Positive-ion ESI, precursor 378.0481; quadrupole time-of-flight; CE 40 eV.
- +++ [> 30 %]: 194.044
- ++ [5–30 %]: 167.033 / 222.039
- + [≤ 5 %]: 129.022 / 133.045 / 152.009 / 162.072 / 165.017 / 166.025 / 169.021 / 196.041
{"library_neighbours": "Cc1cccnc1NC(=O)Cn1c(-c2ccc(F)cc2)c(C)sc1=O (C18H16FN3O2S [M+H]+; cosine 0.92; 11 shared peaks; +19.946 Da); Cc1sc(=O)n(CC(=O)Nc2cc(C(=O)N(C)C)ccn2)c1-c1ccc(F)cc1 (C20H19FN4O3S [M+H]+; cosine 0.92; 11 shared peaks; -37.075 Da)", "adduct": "[M+H]+", "formula": "C17H13ClFN3O2S", "fragments": "222.039 C11H9FNOS+, 194.044 C10H9FNS+", "groups": "amide; benzene ring; pyridine; thiazole; aryl fluoride; aryl chloride", "smiles": "Cc1sc(=O)n(CC(=O)Nc2ccc(Cl)cn2)c1-c1ccc(F)cc1"}
